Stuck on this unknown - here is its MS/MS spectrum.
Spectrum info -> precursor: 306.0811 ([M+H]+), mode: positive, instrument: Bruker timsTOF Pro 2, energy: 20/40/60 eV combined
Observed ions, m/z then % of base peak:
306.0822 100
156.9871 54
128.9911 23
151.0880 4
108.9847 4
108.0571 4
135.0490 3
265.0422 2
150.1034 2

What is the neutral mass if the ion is [M+H]+? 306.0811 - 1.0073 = 305.0738 Da.
There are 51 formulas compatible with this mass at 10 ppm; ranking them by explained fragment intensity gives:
C11H14F2N3O3P -0.9 ppm, 98%
C12H14ClF2N3O2 -1.4 ppm, 98%
C15H13ClFN3O +2.3 ppm, 98%
Tie-break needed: C15H13ClFN3O = C11H14F2N3O3P on fragment coverage. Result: C15H13ClFN3O (+2.3 ppm, RDBE 10).
Assign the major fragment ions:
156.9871 C7H3ClFO+, loss of C8H11N3
128.9911 C6H3ClF+, loss of C9H11N3O
Conclusion: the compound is O=C(Nc1cnc(CC2CC2)nc1)c1cc(F)ccc1Cl, formula C15H13ClFN3O.
